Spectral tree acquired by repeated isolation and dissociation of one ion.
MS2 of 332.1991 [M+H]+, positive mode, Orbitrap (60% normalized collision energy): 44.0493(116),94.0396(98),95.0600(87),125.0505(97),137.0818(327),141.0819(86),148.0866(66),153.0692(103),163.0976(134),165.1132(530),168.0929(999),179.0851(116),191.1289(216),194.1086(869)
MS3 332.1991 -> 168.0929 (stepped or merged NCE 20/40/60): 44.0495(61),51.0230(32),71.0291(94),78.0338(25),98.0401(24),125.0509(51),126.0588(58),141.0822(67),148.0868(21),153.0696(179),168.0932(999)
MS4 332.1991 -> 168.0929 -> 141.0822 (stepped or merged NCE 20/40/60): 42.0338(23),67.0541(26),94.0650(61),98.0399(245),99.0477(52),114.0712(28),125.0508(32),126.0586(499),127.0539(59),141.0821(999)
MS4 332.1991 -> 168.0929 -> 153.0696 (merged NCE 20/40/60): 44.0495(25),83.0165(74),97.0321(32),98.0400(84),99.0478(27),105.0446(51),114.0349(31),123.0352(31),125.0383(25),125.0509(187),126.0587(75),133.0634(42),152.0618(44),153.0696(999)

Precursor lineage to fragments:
C16H23FN7+ -(C8H12N4)-> C8H11FN3+ -(CHN)-> C7H10FN2+
C16H23FN7+ -(C8H12N4)-> C8H11FN3+ -(CH3)-> C7H8FN3+
1. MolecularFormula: C16H22FN7
2. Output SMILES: CCNc1nccc(N2CCN(c3ncnc(CC)c3F)CC2)n1
